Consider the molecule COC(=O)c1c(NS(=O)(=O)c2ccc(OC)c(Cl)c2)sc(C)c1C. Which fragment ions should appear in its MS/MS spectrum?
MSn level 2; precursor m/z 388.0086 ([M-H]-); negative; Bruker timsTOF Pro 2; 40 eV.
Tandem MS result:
MZ,I(rel),label
111.001,88,C6H4Cl-
125.988,30,
141.011,29,C7H6ClO-
141.982,28,
189.949,23,C6H3ClO3S-
204.973,100,C7H6ClO3S-
388.009,3,C15H15ClNO5S2-
CCS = 185.3
